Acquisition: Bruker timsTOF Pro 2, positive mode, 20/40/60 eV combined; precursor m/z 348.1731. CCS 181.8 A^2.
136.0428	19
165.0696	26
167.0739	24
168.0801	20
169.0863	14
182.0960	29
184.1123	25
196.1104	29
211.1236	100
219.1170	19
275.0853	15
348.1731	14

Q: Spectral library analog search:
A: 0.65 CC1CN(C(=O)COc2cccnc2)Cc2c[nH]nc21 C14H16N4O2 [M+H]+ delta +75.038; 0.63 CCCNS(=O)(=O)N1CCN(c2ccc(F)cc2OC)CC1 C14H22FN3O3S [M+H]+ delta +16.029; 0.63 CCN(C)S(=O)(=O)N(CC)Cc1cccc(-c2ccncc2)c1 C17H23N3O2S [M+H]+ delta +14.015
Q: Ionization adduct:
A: [M+H]+
Q: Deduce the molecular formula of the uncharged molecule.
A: C18H25N3O2S
Q: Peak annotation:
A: 211.1236 C14H15N2+, 184.1123 C13H14N+, 165.0696 C13H9+
Q: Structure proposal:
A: CCN(CC)S(=O)(=O)N1CC=C(c2c(C)[nH]c3ccccc23)CC1
